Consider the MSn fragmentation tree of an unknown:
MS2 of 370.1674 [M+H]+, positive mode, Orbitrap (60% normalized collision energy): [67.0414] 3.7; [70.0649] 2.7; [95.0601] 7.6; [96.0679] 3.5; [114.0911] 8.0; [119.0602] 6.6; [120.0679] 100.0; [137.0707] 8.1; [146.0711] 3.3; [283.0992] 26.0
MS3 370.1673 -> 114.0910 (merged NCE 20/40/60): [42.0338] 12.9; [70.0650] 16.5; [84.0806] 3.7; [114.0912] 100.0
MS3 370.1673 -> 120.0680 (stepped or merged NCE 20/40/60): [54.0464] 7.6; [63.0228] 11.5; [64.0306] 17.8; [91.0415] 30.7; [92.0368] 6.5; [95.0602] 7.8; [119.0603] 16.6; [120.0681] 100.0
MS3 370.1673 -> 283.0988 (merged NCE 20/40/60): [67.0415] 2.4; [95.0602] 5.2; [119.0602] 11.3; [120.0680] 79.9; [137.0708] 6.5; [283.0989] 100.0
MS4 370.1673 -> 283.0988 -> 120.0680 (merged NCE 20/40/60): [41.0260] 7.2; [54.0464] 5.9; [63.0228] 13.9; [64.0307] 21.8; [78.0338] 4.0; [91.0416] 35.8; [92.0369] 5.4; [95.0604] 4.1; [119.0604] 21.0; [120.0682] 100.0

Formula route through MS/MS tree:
C19H21FN5O2+ -(C13H9FN4O)-> C6H12NO+
C19H21FN5O2+ -(C4H9NO)-> C15H12FN4O+ -(C8H4FN2O)-> C7H8N2+
Assigned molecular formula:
C19H20FN5O2
Title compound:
5-[3-(4-FLUOROPHENYL)-1,2,4-OXADIAZOL-5-YL]-N-[2-(MORPHOLIN-4-YL)ETHYL]PYRIDIN-2-AMINE
Which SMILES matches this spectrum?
Fc1ccc(-c2noc(-c3ccc(NCCN4CCOCC4)nc3)n2)cc1
